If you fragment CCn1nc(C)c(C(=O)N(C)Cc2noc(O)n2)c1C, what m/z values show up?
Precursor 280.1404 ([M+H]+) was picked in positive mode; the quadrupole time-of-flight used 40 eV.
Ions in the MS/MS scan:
        mz  intensity        Ion
    97.077          5    C5H9N2+
    99.020          9  C3H3N2O2+
   109.077          2    C6H9N2+
   122.048          2
   123.056        100   C6H7N2O+
   124.100          4   C7H12N2+
   125.108          8   C7H13N2+
   151.087         55  C8H11N2O+
CCS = 168.0
